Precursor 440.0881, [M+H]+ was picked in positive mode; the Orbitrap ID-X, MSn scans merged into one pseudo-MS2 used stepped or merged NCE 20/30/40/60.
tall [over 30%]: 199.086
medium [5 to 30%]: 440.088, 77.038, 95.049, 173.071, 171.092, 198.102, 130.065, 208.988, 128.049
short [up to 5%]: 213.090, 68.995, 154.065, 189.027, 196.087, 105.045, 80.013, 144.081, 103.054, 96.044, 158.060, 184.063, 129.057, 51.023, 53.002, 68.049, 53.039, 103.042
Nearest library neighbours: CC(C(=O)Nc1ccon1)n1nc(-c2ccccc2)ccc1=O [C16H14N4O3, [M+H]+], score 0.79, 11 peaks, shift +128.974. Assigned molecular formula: C19H16F3N3O4S. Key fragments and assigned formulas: 199.086 C12H11N2O+; 95.049 C6H7O+; 77.038 C6H5+. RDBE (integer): 12. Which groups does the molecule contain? sulfonamide; benzene ring; trifluoromethyl. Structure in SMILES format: c1cc(OC(F)(F)F)ccc1S(=O)(=O)NCCn1nc(-c2ccccc2)ccc1=O.
